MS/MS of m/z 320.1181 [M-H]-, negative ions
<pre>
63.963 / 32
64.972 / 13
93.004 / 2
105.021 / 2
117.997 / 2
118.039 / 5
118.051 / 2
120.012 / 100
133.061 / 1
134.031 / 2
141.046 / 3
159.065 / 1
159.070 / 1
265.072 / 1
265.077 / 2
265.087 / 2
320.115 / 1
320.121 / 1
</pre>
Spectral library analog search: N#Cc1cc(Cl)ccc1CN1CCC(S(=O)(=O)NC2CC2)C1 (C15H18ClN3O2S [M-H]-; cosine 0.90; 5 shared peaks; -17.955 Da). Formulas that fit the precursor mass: C14H19N5O2S (-1.8 ppm), C15H20N3O3P (+3.6 ppm), C11H20ClF4N3O (+7.1 ppm); 44 CHNOPSFCl formulas within 10 ppm. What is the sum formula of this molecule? C14H19N5O2S. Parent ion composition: C14H18N5O2S-. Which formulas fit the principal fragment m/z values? 120.012 C3H6NO2S-, 64.972 HO2S-, 63.963 O2S-. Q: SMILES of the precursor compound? c1(CN2CCC(S(=O)(=O)NC3CC3)C2)cnc2cnccn12. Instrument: Bruker timsTOF Pro 2. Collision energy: 40 eV. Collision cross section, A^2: 172.7.
